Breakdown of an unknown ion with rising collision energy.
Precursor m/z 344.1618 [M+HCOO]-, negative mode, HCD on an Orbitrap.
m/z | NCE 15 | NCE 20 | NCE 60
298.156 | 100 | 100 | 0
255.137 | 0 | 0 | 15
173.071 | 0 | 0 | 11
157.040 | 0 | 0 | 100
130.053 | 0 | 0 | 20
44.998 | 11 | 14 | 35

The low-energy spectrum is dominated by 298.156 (C17H20N3O2-), the high-energy spectrum by 157.040 (C9H5N2O-).
Fragments: 298.156 C17H20N3O2-, 173.071 C10H9N2O-, 157.040 C9H5N2O-, 130.053 C8H6N2-
Formula: C17H21N3O2
Smiles: Cc1ncc(-c2ccc(NC(=O)CCC3CCNC3)cc2)o1
